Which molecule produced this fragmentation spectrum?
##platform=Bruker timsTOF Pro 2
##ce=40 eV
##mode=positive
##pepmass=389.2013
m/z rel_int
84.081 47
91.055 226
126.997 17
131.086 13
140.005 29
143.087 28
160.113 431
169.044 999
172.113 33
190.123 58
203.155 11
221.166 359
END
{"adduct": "[M+H]+", "neutral_mass": "388.1933", "precursor_ion": "C20H29N4O2S+", "fragments": "221.166 C13H21N2O+, 169.044 C7H9N2OS+, 160.113 C11H14N+", "diagnostic_ions": "91.055 = benzyl/tropylium", "formula": "C20H28N4O2S", "smiles": "CCCc1cnc(NC(=O)N(C)CC2(O)CCN(Cc3ccccc3)C2)s1"}
